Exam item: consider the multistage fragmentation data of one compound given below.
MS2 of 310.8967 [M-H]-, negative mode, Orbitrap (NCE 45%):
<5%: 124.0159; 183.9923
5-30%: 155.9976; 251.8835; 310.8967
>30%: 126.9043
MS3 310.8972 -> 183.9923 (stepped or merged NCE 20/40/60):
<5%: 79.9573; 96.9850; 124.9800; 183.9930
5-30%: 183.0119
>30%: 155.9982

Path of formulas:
C8H5ClIO3- -(I)-> C8H5ClO3-
Elemental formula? C8H6ClIO3
Translate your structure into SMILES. COC(=O)c1cc(Cl)c(O)c(I)c1
